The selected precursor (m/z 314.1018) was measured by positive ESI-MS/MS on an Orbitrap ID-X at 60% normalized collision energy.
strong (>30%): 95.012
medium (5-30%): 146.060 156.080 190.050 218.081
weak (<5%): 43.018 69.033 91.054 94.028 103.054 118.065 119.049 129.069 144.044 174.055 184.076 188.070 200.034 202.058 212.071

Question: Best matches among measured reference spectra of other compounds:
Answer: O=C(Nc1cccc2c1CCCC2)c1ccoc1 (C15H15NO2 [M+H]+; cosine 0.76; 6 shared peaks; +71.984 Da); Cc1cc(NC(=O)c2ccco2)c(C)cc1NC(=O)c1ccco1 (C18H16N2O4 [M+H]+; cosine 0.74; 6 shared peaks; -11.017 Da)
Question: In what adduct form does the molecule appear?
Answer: [M+H]+
Question: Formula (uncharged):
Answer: C17H15NO5
Question: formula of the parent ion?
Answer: C17H16NO5+
Question: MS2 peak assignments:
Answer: 218.081 C12H12NO3+; 190.050 C10H8NO3+; 146.060 C9H8NO+; 95.012 C5H3O2+
Question: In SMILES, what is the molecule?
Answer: CCOC(=O)c1oc2ccc(NC(=O)c3ccco3)cc2c1C
